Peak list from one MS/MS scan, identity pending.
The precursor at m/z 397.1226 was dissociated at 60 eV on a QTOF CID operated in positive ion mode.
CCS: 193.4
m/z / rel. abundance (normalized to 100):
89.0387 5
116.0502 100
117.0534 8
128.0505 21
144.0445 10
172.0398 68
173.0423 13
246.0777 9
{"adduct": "[M+H]+", "formula": "C21H20N2O4S", "smiles": "c1cc(NC(=O)c2cc3ccccc3[nH]c2=O)cc(S(=O)(=O)C2CCCC2)c1"}
